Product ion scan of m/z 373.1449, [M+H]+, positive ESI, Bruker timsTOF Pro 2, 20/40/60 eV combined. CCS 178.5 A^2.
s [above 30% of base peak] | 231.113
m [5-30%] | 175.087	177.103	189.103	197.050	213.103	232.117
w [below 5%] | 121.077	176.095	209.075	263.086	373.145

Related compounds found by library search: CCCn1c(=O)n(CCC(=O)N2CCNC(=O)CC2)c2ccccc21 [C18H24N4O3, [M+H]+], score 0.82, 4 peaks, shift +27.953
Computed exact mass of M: 372.1368
What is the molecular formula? C17H20N6O2S
In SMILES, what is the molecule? O=C(CCSc1nnnn1C1CC1)Nc1ccc(N2CCCC2=O)cc1
